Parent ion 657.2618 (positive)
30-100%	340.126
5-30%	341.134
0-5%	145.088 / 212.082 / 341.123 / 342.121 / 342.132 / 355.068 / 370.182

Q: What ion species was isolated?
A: [2M+Na]+
Q: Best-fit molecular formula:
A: C16H19N3O4
Q: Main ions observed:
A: 340.126 C16H19N3NaO4+
Q: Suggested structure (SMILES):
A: COC(=O)CC(C)c1nc(CC(=O)N(C)c2ccccc2)no1
Q: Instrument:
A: Bruker timsTOF Pro 2
Q: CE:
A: stepped 20/40/60 eV
Q: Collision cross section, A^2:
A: 243.1
